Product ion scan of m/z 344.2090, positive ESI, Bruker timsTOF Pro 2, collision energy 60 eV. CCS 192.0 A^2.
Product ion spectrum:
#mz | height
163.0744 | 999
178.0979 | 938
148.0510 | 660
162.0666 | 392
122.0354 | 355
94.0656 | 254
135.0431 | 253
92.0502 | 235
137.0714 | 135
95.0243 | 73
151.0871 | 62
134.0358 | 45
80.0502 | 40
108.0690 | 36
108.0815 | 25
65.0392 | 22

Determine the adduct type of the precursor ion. [M+H]+
Determine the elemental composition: C18H25N5O2
Enter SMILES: COCCN(Cc1cccnc1)C(=O)Nc1cnc(C(C)(C)C)nc1
Can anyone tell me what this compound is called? 1-(2-tert-butylpyrimidin-5-yl)-3-(2-methoxyethyl)-3-[(pyridin-3-yl)methyl]urea
